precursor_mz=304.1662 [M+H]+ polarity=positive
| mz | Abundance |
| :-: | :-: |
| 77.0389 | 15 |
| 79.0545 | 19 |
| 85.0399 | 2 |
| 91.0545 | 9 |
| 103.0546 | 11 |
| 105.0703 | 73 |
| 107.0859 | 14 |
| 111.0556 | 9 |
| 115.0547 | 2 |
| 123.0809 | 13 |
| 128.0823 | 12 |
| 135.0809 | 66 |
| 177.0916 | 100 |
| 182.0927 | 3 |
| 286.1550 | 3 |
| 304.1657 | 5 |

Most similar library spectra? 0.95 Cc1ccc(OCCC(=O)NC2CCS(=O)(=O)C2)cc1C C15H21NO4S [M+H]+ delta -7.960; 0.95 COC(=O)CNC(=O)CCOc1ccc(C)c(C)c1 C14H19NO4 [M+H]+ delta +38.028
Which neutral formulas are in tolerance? C16H21N3O3 (+2.1 ppm), C11H21F4N3O2 (+6.4 ppm), C16H24ClF2N (+7.9 ppm); 20 CHNOPSFCl formulas within 10 ppm
What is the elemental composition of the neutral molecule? C16H21N3O3
Proposed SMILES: n1c(C)noc1C(C)NC(=O)CCOc1ccc(C)c(C)c1
Molecule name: 3-(3,4-dimethylphenoxy)-N-[1-(3-methyl-1,2,4-oxadiazol-5-yl)ethyl]propanamide
Instrument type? Bruker timsTOF Pro 2
Energy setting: stepped 20/40/60 eV
Collision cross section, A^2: 171.0
